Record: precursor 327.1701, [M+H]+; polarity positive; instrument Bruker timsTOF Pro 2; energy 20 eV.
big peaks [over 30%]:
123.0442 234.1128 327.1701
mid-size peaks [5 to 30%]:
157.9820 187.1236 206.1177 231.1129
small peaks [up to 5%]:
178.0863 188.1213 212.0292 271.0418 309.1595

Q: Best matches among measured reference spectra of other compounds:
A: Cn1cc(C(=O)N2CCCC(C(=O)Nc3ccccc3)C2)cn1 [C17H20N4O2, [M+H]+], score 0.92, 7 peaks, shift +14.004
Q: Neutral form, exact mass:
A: 326.1630
Q: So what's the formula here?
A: C19H22N2O3
Q: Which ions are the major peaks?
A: 234.1128 C13H16NO3+, 231.1129 C13H15N2O2+, 206.1177 C12H16NO2+, 187.1236 C12H15N2+, 123.0442 C7H7O2+
Q: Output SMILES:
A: Cc1cc(C(=O)N2CCCC(C(=O)Nc3ccccc3)C2)c(C)o1
